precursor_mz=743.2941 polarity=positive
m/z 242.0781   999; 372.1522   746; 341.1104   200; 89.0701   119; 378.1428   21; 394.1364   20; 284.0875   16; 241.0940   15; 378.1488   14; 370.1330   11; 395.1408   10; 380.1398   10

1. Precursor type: [2M+H]+
2. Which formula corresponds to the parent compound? C20H19F2N3O2
3. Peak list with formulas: 372.1522 C20H20F2N3O2+, 242.0781 C15H10F2N+, 89.0701 C3H9N2O+
4. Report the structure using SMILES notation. CNC(=O)CNC(=O)CCc1c(-c2ccc(F)cc2)[nH]c2ccc(F)cc12
5. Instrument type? Bruker timsTOF Pro 2
6. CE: stepped 20/40/60 eV
7. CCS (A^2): 255.7
